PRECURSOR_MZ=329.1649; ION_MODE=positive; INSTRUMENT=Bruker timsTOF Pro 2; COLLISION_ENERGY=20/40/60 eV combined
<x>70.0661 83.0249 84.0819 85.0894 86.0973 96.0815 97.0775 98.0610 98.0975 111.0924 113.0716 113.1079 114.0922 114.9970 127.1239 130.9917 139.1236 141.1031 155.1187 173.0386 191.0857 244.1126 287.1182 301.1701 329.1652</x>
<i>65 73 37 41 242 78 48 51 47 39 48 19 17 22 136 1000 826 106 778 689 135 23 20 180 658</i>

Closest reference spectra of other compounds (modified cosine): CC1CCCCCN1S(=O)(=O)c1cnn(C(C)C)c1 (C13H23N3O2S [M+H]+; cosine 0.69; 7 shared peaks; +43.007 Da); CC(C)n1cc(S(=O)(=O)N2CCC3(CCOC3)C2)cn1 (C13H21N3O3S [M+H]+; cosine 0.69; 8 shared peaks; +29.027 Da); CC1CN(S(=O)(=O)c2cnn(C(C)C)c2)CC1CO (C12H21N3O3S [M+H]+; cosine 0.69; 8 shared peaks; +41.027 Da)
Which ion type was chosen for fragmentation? [M+H]+
Which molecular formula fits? C14H24N4O3S
Interpreted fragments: 155.1187 C8H15N2O+; 139.1236 C8H15N2+; 130.9917 C3H3N2O2S+
Translate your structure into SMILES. CC1C(C)N(S(=O)(=O)c2cnn(C(C)C)c2)C(C)C(=O)N1C
